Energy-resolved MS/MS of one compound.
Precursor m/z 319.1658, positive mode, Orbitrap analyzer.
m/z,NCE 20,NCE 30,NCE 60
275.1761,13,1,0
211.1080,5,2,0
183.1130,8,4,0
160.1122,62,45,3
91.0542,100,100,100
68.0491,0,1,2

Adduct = [M+H]+
Fragments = 275.1761 C16H23N2O2+; 160.1122 C11H14N+; 91.0542 C7H7+
Formula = C17H22N2O4
Smiles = O=C(C1CCCN1C(=O)OCc1ccccc1)N1CCOCC1
